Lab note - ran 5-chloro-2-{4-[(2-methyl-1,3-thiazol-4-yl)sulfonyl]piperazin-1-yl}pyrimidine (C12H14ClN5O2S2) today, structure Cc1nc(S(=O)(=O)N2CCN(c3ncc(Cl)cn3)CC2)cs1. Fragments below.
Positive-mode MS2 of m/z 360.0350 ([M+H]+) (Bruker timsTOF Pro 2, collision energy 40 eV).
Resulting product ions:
strong (>30%): 156.0329 [C6H7ClN3+] 154.0176 130.0174 [C4H5ClN3+]
medium (5-30%): 197.0595 [C8H10ClN4+] 170.0485 [C7H9ClN3+] 168.0337 143.0249 142.0173 [C5H5ClN3+] 115.0067 98.0069 [C4H4NS+] 68.0505 [C4H6N+]
weak (<5%): 183.0443 161.9686 [C4H4NO2S2+] 129.0218 103.0065
Collision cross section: 175.9
